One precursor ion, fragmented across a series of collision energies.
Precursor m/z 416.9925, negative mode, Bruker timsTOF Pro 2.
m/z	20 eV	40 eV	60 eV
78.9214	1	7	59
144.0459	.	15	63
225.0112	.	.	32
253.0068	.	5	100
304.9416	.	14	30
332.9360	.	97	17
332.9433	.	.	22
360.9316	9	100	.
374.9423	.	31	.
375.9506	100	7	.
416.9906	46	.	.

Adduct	[M-H]-
Fragments	375.9506 C15H9BrN2O3S-, 360.9316 C14H6BrN2O3S-
Formula	C18H15BrN2O3S
Smiles	C=CCOc1ccc(C=Cc2nc3sc(Br)cc3c(=O)[nH]2)cc1OC
